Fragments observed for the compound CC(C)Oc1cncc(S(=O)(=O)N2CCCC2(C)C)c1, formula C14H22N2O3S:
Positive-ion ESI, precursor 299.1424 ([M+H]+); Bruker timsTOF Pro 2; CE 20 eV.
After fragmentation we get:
strong (>30%): 98.0967 [C6H12N+] 257.0962 [C11H17N2O3S+] 299.1432 [C14H23N2O3S+]
medium (5-30%): 259.0932
weak (<5%): 81.0699 [C6H9+] 160.0067 [C5H6NO3S+] 202.0533 [C8H12NO3S+]
CCS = 172.7
